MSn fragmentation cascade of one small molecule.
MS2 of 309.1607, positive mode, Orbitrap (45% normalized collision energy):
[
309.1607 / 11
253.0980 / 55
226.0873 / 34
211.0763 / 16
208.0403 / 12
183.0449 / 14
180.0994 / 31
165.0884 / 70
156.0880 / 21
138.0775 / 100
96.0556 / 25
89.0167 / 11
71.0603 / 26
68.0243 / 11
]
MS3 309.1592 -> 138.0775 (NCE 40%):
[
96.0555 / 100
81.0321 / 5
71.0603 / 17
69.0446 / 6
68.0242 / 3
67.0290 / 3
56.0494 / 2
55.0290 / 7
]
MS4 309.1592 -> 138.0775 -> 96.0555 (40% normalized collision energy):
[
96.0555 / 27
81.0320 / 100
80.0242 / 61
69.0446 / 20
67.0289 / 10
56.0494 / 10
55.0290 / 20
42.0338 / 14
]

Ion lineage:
C12H21N8S+ -(C7H13N3S)-> C5H8N5+ -(CH2N2)-> C4H6N3+
By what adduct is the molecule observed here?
[M+H]+
Determine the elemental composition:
C12H20N8S
SMILES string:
CCC(C)Nc1nc(N(C)C)nc(-n2cnc(SC)n2)n1
Which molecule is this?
N4-(BUTAN-2-YL)-N2,N2-DIMETHYL-6-[3-(METHYLSULFANYL)-1H-1,2,4-TRIAZOL-1-YL]-1,3,5-TRIAZINE-2,4-DIAMINE
